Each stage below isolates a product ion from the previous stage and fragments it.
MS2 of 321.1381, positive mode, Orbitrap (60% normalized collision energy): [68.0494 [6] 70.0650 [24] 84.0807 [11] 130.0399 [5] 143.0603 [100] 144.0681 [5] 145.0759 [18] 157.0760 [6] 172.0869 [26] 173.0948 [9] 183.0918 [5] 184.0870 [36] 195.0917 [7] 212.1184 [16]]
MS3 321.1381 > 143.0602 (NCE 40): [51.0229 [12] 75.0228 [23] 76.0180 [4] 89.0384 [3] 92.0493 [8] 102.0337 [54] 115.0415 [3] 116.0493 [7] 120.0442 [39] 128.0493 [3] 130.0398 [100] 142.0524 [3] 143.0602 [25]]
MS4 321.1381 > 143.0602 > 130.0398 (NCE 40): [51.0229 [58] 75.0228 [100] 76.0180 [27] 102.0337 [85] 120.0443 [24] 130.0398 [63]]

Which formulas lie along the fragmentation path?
C15H21N4O2S+ -(C6H14N2O2S)-> C9H7N2+
{"adduct": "[M+H]+", "formula": "C15H20N4O2S", "smiles": "Cc1nc2ccccc2nc1N1CCC(N(C)S(C)(=O)=O)C1"}
